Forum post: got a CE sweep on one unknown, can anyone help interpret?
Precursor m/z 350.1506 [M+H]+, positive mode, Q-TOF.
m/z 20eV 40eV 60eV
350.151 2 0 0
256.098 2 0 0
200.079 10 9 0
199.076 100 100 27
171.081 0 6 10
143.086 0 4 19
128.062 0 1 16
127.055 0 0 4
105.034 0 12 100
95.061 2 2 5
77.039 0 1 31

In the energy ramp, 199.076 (C13H11O2+) starts as the base peak and 105.034 (C7H5O+) ends as it.
fragments: 199.076 C13H11O2+, 143.086 C11H11+, 128.062 C10H8+, 105.034 C7H5O+, 77.039 C6H5+
formula: C20H19N3O3
name: 2-[(4,5-dimethyl-2-phenylfuran-3-yl)formamido]-N-(pyridin-3-yl)acetamide
smiles: Cc1oc(-c2ccccc2)c(C(=O)NCC(=O)Nc2cccnc2)c1C
